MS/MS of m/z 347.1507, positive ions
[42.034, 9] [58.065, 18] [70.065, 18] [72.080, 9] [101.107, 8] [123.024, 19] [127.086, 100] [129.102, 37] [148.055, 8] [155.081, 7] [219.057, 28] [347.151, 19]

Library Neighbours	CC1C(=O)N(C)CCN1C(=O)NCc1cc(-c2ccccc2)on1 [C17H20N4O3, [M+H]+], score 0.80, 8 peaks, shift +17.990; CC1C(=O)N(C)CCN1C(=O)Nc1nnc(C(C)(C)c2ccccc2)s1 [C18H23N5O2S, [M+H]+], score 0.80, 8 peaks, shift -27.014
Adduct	[M+H]+
Candidate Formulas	C14H24Cl2N6 (-1.5 ppm), C17H19FN4O3 (-2.0 ppm), C10H16F2N10O2 (+2.4 ppm), C10H25ClFN6O2P (-4.3 ppm), C12H22F4N4OS (-4.7 ppm); 38 CHNOPSFCl formulas within 5 ppm
Formula	C17H19FN4O3
Fragments	219.057 C11H8FN2O2+, 129.102 C6H13N2O+, 127.086 C6H11N2O+, 70.065 C4H8N+, 58.065 C3H8N+
Groups	lactam; urea; benzene ring; piperazine; aryl fluoride
Smiles	Cc1c(NC(=O)N2CC(=O)N(C)C(C)C2)noc1-c1ccccc1F
Instrument	Orbitrap ID-X
Collision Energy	stepped or merged NCE 20/30/60
